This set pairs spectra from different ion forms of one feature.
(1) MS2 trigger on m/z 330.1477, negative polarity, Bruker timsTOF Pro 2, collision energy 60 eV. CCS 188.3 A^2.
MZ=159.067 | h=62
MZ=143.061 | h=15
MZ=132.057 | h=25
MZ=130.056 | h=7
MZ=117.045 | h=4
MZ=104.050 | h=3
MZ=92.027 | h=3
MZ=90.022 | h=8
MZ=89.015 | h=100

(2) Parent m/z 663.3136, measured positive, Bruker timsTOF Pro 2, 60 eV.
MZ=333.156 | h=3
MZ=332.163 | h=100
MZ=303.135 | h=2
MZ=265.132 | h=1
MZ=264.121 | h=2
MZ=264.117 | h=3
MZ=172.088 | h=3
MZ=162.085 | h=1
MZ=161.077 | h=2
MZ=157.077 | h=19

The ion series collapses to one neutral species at 331.1550 from 330.1477 as [M-H]-, 331.1532 from 663.3136 as [2M+H]+.
- So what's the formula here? C18H17N7
- What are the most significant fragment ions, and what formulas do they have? from the [M-H]- precursor, 159.067 C8H7N4-, 143.061 C9H7N2-
- Annotated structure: c1cnn(-c2ccc(CNc3ccc4nnc(C5CC5)n4n3)cc2)c1
